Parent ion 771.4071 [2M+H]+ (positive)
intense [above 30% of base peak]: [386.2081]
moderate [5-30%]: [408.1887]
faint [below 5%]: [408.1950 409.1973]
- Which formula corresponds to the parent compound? C21H27N3O4
- Fragmentation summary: 386.2081 C21H28N3O4+
- Instrument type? Bruker timsTOF Pro 2
- Which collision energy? 20 eV
- Collision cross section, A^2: 272.2
